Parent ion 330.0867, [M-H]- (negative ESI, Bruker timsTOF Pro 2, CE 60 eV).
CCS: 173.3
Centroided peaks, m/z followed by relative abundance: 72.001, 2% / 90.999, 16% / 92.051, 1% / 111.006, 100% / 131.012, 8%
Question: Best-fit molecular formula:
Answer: C17H12F3N3O
Question: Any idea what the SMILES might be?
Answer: O=C(NCc1ccccc1-n1ccnc1)c1c(F)cc(F)cc1F
